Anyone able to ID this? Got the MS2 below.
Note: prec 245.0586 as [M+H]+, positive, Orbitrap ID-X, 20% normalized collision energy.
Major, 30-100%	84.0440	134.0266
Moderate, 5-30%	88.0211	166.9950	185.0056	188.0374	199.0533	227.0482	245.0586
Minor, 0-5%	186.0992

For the [M+H]+ case the neutral comes to 245.0586 - 1.0073 = 244.0513 Da.
Candidates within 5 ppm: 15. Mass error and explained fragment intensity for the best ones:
C7H14F2N2OS2 -1.0 ppm, 43%
C9H12N2O4S -1.9 ppm, 94%
C7H6F2N6O2 -2.9 ppm, 41%
Alternative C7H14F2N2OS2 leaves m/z 199.0533 unexplained; C9H12N2O4S annotates it as C8H11N2O2S+.
Formula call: C9H12N2O4S | -1.9 ppm | RDBE 5
So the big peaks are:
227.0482 C9H11N2O3S+, loss of water (H2O)
199.0533 C8H11N2O2S+, loss of formic acid (or H2O + CO) (CH2O2)
188.0374 C7H10NO3S+, loss of C2H3NO
134.0266 C4H8NO2S+, loss of C5H5NO2
88.0211 C3H6NS+, loss of C6H7NO4
84.0440 C4H6NO+, loss of C5H7NO3S
Interpreted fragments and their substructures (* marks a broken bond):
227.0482 *C(=O)C1CSCN1C(=O)C1CCC(=O)N1
199.0533 *C1CSCN1C(=O)C1CCC(=O)N1
188.0374 *CC(*)C(=O)N1CSCC1C(=O)O
134.0266 *N1CSCC1C(=O)O
Result: Pidotimod | C9H12N2O4S | O=C1CCC(C(=O)N2CSCC2C(=O)O)N1
Likely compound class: Amino acids, peptides, and analogues
